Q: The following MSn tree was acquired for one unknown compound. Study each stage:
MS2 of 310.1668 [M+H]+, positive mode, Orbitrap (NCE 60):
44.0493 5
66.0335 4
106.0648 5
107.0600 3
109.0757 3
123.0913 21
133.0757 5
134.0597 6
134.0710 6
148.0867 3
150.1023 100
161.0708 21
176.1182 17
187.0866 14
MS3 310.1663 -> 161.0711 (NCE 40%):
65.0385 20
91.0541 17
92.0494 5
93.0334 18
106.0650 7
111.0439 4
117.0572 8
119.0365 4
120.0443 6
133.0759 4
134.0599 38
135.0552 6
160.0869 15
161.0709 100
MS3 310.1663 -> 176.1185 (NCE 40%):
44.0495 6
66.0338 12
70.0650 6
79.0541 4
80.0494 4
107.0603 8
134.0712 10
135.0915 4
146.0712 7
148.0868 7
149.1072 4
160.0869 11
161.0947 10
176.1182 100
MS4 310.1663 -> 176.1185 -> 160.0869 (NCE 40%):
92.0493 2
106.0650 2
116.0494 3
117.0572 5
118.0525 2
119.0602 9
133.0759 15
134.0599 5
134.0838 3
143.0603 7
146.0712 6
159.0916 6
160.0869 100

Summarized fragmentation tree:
C17H20N5O+ -(C8H11N3)-> C9H9N2O+
C17H20N5O+ -(C7H6N2O)-> C10H14N3+ -(CH4)-> C9H10N3+
{"formula": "C17H19N5O", "smiles": "Cc1ncnc(N2CCN(c3nc4ccccc4o3)CC2)c1C"}
